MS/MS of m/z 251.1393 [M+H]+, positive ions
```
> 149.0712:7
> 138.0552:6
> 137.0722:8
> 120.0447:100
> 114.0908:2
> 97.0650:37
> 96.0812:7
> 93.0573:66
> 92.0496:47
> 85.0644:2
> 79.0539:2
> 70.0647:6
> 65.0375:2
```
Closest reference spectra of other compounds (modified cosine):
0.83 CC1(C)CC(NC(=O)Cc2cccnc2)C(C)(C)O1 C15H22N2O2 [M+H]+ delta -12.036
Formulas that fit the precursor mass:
C13H18N2O3 (+1.1 ppm), C11H20F2N2S (+2.0 ppm), C11H23O4P (-5.5 ppm), C12H23ClO3 (-6.2 ppm); 10 CHNOPSFCl formulas within 10 ppm
Give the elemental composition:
C13H18N2O3
Key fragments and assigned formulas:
149.0712 C8H9N2O+, 138.0552 C7H8NO2+, 137.0722 C7H9N2O+, 120.0447 C7H6NO+, 97.0650 C6H9O+, 96.0812 C6H10N+, 93.0573 C6H7N+, 92.0496 C6H6N+
Detected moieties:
amide, alcohol, pyridine
Structure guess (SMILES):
CC1OCCC1(O)CNC(=O)Cc1cccnc1
Instrument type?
Bruker timsTOF Pro 2
Which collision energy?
40 eV
CCS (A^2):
165.9
